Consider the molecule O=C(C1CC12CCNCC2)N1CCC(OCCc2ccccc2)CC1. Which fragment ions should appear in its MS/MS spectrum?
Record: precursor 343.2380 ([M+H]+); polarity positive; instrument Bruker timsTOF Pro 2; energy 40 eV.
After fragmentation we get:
> 30 %	206.1549 [C13H20NO+] 138.0918 [C8H12NO+] 109.0655 [C7H9O+] 105.0705 [C8H9+] 84.0818 [C5H10N+]
5–30 %	343.2394 [C21H31N2O2+] 314.2123 [C20H28NO2+] 192.1394 [C12H18NO+] 188.1443 [C13H18N+] 136.0760 [C8H10NO+] 121.0654 [C8H9O+] 120.0814 [C8H10N+] 110.0968 [C7H12N+] 96.0811 [C6H10N+] 96.0452 [C5H6NO+] 93.0706 [C7H9+] 82.0658 [C5H8N+] 81.0708 [C6H9+] 79.0552 [C6H7+] 77.0394 [C6H5+]
Collision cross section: 188.0
